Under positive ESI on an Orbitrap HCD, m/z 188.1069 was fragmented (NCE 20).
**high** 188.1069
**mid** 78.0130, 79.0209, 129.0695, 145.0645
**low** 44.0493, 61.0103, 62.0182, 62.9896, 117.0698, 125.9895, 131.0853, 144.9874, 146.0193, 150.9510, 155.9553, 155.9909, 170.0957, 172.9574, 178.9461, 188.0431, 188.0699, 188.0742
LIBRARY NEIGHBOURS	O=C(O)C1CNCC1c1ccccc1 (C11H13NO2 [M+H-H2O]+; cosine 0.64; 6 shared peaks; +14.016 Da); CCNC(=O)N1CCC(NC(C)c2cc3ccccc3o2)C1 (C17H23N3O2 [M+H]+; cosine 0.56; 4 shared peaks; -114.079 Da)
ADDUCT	[M+H-H2O]+
FORMULA	C12H15NO2
FRAGMENTS	145.0645 C10H9O+, 129.0695 C10H9+, 44.0493 C2H6N+
SMILES	CN1CC(C(=O)O)C(c2ccccc2)C1
